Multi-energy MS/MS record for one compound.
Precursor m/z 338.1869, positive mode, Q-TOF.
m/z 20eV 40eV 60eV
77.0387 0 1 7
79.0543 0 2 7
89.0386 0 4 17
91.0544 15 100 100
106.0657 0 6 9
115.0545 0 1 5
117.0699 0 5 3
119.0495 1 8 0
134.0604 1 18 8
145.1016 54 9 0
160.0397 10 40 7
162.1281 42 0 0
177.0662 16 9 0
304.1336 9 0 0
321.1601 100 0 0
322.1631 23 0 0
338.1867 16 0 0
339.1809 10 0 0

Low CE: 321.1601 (C20H21N2O2+) most intense. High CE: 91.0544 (C7H7+) most intense.
ADDUCT: [M+H]+
FORMULA: C20H23N3O2
SMILES: NC(=O)c1cccc(CNC(=O)NCC2(c3ccccc3)CCC2)c1
